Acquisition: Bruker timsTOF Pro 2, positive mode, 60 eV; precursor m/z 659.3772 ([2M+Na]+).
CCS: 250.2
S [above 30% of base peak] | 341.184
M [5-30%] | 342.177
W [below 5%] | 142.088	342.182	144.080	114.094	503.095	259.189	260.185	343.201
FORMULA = C18H26N2O3
NAME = methyl 1-({[2-methyl-6-(propan-2-yl)phenyl]carbamoyl}methyl)pyrrolidine-2-carboxylate
SMILES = COC(=O)C1CCCN1CC(=O)Nc1c(C)cccc1C(C)C
